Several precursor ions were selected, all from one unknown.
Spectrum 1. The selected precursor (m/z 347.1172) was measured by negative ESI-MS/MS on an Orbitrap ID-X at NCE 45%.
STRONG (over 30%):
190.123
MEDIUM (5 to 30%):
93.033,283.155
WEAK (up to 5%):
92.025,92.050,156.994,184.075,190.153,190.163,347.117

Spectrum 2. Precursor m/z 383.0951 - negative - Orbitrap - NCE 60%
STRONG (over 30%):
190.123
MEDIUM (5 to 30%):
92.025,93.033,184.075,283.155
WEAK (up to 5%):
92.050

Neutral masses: 348.1245 from 347.1172 as [M-H]-, 348.1257 from 383.0951 as [M+Cl]-.
Which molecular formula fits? C16H20N4O3S. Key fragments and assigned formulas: from the [M-H]- precursor, 93.033 C4H3N3-, 92.025 C4H2N3-. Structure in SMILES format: CCC(C)(C)C(=O)Nc1ccc(S(=O)(=O)Nc2ncccn2)cc1.
